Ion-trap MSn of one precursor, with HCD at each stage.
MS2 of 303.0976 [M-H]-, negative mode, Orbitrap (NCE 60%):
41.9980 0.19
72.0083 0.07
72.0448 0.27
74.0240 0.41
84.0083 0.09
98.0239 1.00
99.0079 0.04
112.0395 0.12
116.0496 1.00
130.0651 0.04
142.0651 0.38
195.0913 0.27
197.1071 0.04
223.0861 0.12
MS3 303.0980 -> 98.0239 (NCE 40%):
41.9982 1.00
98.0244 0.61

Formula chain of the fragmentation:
C15H15N2O5- -(C11H11NO3)-> C4H4NO2-
Elemental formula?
C15H16N2O5
Anyone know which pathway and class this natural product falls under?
Amino acids and Peptides / Small peptides
Best-matching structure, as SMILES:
c1(CC(NC(=O)CCC(=O)O)C(=O)O)c[nH]c2ccccc12
Compound:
N-(3-carboxypropanoyl)tryptophan
